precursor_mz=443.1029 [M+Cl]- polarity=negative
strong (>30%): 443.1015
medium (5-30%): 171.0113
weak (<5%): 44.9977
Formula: C21H25ClO6
Which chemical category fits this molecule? Organooxygen compounds / Carbohydrates and carbohydrate conjugates
So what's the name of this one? Dapagliflozin
Please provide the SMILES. OC1C(O)C(CO)OC(c2ccc(Cl)c(Cc3ccc(OCC)cc3)c2)C1O
Which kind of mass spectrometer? Orbitrap ID-X
Energy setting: 15% (normalized)
